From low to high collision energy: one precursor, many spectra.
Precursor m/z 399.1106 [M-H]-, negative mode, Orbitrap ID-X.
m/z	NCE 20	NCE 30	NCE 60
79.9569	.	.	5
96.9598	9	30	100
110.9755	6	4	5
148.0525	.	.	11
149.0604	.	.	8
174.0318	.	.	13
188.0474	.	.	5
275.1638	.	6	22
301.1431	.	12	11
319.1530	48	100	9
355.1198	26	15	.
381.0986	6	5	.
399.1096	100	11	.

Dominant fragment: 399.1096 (C18H23O8S-) at low energy, 96.9598 (HO4S-) at high energy.
FRAGMENTS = 355.1198 C17H23O6S-; 319.1530 C18H23O5-; 301.1431 C18H21O4-; 275.1638 C17H23O3-; 96.9598 HO4S-
FORMULA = C18H24O8S
SMILES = C1CC(O)CCCC=Cc2cc(OS(=O)(=O)O)cc(O)c2C(=O)OC(C)C1
